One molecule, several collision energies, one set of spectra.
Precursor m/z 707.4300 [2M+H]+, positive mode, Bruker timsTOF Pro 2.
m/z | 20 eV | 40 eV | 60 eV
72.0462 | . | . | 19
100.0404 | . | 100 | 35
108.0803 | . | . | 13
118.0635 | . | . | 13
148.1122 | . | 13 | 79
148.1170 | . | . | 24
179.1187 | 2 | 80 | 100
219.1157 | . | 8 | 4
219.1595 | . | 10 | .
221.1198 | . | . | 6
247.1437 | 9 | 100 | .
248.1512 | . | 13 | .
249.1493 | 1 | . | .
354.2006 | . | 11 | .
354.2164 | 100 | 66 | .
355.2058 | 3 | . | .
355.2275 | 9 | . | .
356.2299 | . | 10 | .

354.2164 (C21H28N3O2+) rules the low-energy spectrum, and 179.1187 (C10H15N2O+) rules the high-energy one.
Give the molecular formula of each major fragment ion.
354.2164 C21H28N3O2+; 247.1437 C14H19N2O2+; 179.1187 C10H15N2O+; 148.1122 C10H14N+; 118.0635 C8H8N+; 108.0803 C7H10N+; 100.0404 C4H6NO2+; 72.0462 C3H6NO+
Formula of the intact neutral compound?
C21H27N3O2
Library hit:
N-methyl-N-{[(4-methylphenyl)carbamoyl]methyl}-2-{[2-(propan-2-yl)phenyl]amino}acetamide
Can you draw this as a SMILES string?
Cc1ccc(NC(=O)CN(C)C(=O)CNc2ccccc2C(C)C)cc1
